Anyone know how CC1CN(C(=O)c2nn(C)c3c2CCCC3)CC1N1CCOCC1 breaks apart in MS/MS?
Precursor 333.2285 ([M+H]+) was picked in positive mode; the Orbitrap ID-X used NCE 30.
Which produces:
strong (>30%): 163.0867 181.0974
medium (5-30%): 204.1135 246.1605 291.1822 333.2289
weak (<5%): 154.1227 206.1291
